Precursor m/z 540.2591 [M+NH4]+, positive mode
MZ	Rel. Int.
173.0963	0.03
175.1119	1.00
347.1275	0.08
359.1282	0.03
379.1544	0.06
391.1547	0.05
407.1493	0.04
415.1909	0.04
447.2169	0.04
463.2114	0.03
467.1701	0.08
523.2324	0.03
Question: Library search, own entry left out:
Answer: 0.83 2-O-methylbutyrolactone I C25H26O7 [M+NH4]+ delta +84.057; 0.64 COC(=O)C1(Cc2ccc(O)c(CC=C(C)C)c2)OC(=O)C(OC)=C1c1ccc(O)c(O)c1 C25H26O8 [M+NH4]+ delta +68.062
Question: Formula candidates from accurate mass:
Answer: C30H34O8 (-0.2 ppm), C22H38N2O10S (+1.1 ppm), C22H42Cl2F2N2O3S (-1.6 ppm), C19H36ClFN10S2 (+2.7 ppm); 177 CHNOPSFCl formulas within 5 ppm
Question: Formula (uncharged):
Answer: C30H34O8
Question: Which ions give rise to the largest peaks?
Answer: 467.1701 C26H27O8+, 391.1547 C24H23O5+, 379.1544 C23H23O5+, 347.1275 C22H19O4+, 175.1119 C12H15O+
Question: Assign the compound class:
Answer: Benzenoids > Phenols > Benzenediols
Question: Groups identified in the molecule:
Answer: ester, lactone, phenol, methoxy, benzene ring, prenyl
Question: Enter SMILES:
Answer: COC(=O)C1(Cc2ccc(O)c(CC=C(C)C)c2)OC(=O)C(OC)=C1c1cc(O)c(O)c(CC=C(C)C)c1
Question: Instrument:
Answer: Orbitrap ID-X
Question: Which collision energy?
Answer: NCE 20%
